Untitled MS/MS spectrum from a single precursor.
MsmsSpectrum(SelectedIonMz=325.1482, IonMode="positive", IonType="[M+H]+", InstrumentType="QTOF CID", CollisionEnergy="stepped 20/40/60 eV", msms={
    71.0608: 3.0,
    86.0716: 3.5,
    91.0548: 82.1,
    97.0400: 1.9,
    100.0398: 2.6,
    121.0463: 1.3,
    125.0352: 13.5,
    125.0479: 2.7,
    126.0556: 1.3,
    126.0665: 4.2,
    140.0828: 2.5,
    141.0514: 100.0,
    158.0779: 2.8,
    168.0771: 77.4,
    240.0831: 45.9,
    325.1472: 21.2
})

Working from [M+H]+: M = 325.1482 - 1.0073 = 324.1409 Da.
Taking C15H18F2N4O2 from the 41 candidates at 10 ppm (+3.5 ppm error, RDBE 8).
Proposed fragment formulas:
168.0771 C7H10N3O2+, loss of C8H9F2N
141.0514 C8H7F2+, loss of C7H12N4O2
126.0665 C5H8N3O+, loss of C10H11F2NO
125.0352 C5H5N2O2+, loss of C10H14F2N2
91.0548 C7H7+, loss of C8H12F2N4O2; benzyl/tropylium
86.0716 C3H8N3+, loss of C12H11F2NO2
Q: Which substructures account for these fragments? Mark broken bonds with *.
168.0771 *C(=O)CCc1nc(N(C)C)no1
141.0514 *C(c1ccccc1)C(F)F
126.0665 *Cc1nc(N(C)C)no1
125.0352 *C(=O)CCc1nc(*)no1
Answer: C15H18F2N4O2, CN(C)c1noc(CCC(=O)NC(c2ccccc2)C(F)F)n1
